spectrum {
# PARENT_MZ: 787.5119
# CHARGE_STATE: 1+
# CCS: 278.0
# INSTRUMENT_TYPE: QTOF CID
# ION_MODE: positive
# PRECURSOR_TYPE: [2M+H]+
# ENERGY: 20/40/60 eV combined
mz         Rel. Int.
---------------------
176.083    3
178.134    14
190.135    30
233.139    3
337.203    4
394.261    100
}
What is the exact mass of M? 393.2529. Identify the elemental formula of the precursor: C46H63N10O2+. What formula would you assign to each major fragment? 394.261 C23H32N5O+; 190.135 C11H16N3+; 178.134 C10H16N3+. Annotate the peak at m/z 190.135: C11H16N3+. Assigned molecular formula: C23H31N5O. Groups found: tertiary amine; urea; benzene ring; pyridine; piperazine; pyrrolidine. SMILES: c1cccc(CC2CCN(C(=O)NCc3ccc(N4CCN(C)CC4)nc3)C2)c1.
